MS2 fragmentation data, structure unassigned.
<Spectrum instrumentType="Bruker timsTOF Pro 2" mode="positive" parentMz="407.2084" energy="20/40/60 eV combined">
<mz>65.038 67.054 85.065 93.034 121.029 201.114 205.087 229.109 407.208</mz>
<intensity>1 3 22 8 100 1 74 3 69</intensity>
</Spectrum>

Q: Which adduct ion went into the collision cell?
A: [M+H]+
Q: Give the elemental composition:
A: C23H26N4O3
Q: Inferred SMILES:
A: O=C(c1ccc(OCC2CCCO2)cc1)N1CCC(c2nnc3ccccn23)CC1
Q: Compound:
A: 1-{4-[(oxolan-2-yl)methoxy]benzoyl}-4-{[1,2,4]triazolo[4,3-a]pyridin-3-yl}piperidine
